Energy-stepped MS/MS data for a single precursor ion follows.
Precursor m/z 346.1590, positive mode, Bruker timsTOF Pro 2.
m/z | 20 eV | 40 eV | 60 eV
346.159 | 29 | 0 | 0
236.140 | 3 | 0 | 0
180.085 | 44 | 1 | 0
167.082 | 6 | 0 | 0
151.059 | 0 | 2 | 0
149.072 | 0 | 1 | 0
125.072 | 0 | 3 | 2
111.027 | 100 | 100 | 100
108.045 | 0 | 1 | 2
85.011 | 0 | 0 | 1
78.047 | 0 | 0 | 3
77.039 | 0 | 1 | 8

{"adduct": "[M+H]+", "fragments": "180.085 C10H14NS+; 111.027 C6H7S+", "formula": "C18H23N3O2S", "smiles": "CC(=O)NCc1cc(OC2CCN(Cc3sccc3C)C2)ccn1"}
